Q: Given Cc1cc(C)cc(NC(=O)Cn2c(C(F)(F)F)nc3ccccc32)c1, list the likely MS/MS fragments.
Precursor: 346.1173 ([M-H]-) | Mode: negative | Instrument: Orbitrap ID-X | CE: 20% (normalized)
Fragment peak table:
346.1174|100, 185.0334|85, 68.9958|13, 217.0596|12, 199.0491|9, 147.0567|4
